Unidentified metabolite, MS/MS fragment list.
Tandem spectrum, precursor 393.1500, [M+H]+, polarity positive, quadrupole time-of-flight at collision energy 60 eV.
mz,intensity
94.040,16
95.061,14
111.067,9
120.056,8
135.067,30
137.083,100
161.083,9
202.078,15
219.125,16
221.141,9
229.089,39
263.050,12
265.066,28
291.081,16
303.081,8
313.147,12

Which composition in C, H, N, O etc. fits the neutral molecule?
C19H22ClFN4O2
2D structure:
Fc1ccc(C2CN(c3nccc(NC4CCCOC4)n3)CCO2)c(Cl)c1
Which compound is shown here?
2-[2-(2-chloro-4-fluorophenyl)morpholin-4-yl]-N-(oxan-3-yl)pyrimidin-4-amine
